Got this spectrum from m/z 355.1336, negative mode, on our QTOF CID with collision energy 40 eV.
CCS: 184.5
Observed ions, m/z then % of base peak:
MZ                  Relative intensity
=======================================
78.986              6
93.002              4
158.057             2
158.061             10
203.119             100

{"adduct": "[M+HCOO]-", "neutral_mass": "310.1351", "precursor_ion": "C16H23N2O5S-", "fragments": "203.119 C12H15N2O-, 158.061 C10H8NO-, 93.002 C2H5O2S-, 78.986 CH3O2S-", "formula": "C15H22N2O3S", "rdbe": "6", "groups": "urea, benzene ring", "smiles": "CS(=O)(=O)CCNC(=O)NC(c1ccccc1)C1CCC1"}
